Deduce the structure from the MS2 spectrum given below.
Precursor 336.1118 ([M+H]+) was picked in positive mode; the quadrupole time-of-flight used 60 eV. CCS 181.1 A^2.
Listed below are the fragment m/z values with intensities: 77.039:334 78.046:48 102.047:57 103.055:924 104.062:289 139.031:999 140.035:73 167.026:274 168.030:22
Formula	C16H18ClN3O3
Smiles	Cc1cc(C(=O)N2CCC(c3n[nH]c(=O)o3)CC2)c(C)cc1Cl
